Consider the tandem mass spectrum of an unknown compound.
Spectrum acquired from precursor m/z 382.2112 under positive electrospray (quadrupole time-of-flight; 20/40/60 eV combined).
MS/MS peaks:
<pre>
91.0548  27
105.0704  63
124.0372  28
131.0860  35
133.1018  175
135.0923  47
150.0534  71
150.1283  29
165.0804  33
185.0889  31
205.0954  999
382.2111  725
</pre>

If [M+H]+ is correct, the neutral compound is 382.2112 - 1.0073 = 381.2039 Da.
Elemental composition C20H26F3N3O (+3.0 ppm, RDBE 8), picked from 50 formulas within 10 ppm.
Product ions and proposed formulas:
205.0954 C9H12F3N2+, loss of C11H15NO
185.0889 C9H11F2N2+, loss of C11H16FNO
131.0860 C10H11+, loss of C10H16F3N3O
105.0704 C8H9+, loss of C12H18F3N3O
Substructure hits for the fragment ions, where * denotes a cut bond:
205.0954 *C(C)c1c(C)nn(CC(F)(F)F)c1C
131.0860 *CCc1cc(C)cc(C)c1
105.0704 *c1cc(C)cc(C)c1
Solution: 2-[3,5-dimethyl-1-(2,2,2-trifluoroethyl)-1H-pyrazol-4-yl]-N-[2-(3,5-dimethylphenyl)ethyl]propanamide (C20H26F3N3O), SMILES Cc1cc(C)cc(CCNC(=O)C(C)c2c(C)nn(CC(F)(F)F)c2C)c1.
